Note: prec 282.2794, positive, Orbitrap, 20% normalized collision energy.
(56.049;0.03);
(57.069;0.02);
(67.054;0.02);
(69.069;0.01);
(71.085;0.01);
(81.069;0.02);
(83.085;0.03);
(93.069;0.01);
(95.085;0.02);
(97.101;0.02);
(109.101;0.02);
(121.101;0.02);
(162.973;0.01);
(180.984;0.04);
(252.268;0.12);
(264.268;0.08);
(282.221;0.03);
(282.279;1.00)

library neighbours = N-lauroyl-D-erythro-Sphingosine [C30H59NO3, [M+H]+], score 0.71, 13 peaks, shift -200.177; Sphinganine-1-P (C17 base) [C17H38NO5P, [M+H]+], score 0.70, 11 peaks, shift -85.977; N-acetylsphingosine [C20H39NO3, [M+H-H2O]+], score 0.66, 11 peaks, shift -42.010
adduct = [M+H-H2O]+
candidate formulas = C18H37NO2 (+0.9 ppm)
formula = C18H37NO2
fragments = 264.268 C18H34N+, 252.268 C17H34N+
diagnostic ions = 264.268 = d18:1 sphingoid base; 57.069 = butyl cation
class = Amines
np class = Fatty acids / Sphingolipids
smiles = C(CCCCC=CC(O)C(N)CO)CCCCCCCC
name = sphingosine
reported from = Homo sapiens
